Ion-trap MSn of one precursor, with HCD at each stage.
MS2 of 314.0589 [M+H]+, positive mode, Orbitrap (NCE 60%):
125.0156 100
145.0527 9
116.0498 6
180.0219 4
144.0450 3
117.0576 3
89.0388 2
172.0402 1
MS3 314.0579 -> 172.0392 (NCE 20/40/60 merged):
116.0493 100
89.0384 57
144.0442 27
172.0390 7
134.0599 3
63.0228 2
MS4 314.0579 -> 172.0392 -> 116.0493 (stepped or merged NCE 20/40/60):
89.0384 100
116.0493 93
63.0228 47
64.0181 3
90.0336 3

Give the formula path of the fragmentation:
C17H13ClNO3+ -(C7H7ClO)-> C10H6NO2+ -(C2O2)-> C8H6N+
- Determine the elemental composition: C17H12ClNO3
- Annotated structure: O=C(OCc1ccc(Cl)cc1)c1cc(=O)[nH]c2ccccc12
